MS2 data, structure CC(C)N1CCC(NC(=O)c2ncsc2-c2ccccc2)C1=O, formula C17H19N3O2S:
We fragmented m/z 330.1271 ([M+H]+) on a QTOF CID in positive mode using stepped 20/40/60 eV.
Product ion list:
<peaks>
84.0448 : 89
89.0391 : 130
116.0508 : 61
126.0921 : 118
133.0118 : 360
160.0230 : 109
161.0064 : 40
187.0330 : 47
188.0174 : 999
206.0276 : 45
312.1166 : 482
330.1266 : 561
</peaks>
CCS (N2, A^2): 250.9
